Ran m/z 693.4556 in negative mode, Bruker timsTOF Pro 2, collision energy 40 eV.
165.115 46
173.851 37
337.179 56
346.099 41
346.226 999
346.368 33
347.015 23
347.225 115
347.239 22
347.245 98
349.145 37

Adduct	[2M-H]-
Neutral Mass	347.2321
Formula	C18H29N5O2
Rdbe	7
Smiles	C1CCC(CCC(=O)NCC(=O)N2CCCC(c3n[nH]c(C)n3)C2)C1
